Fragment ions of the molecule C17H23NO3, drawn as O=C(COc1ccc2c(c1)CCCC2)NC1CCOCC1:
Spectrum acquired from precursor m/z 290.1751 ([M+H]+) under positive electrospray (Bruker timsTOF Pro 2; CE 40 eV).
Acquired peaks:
67.055;0.10(C5H7+) 85.065;0.06(C5H9O+) 91.054;0.55(C7H7+)
98.060;0.05(C5H8NO+) 105.070;0.13(C8H9+) 107.049;0.12(C7H7O+)
116.062;0.11(C9H8+) 120.057;0.08(C8H8O+) 129.070;0.10(C10H9+)
131.086;0.96(C10H11+) 133.101;0.25(C10H13+) 143.087;0.11(C11H11+)
148.088;0.06(C10H12O+) 149.096;0.17(C10H13O+) 161.097;1.00(C11H13O+)
